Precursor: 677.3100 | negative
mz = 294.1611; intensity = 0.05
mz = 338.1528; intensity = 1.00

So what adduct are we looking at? [2M-H]-
Exact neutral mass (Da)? 339.1583
Composition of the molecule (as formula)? C19H21N3O3
Top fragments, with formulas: 338.1528 C19H20N3O3-; 294.1611 C18H20N3O-
Assigned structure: Cc1ccn(-c2ccc(C(=O)N3CC4CCC3C(C(=O)O)C4)cc2)n1
Instrument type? Bruker timsTOF Pro 2
CE: 40 eV
Collision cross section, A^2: 256.3
